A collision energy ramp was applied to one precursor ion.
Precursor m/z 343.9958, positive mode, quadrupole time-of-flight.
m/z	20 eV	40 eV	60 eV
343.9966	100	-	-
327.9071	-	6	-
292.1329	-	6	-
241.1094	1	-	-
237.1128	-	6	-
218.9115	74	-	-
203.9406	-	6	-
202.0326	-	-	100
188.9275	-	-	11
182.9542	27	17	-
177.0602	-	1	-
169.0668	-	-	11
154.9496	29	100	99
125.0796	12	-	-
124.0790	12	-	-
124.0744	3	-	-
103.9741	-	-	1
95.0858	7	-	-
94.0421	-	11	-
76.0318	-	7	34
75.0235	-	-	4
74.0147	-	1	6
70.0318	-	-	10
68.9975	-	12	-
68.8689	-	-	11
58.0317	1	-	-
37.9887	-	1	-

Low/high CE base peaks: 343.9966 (C13H15BrNO3S+) / 202.0326 (C11H8NOS+).
{"adduct": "[M+H-H2O]+", "formula": "C13H16BrNO4S", "smiles": "O=C(O)CCC1CCCN1S(=O)(=O)c1ccccc1Br"}
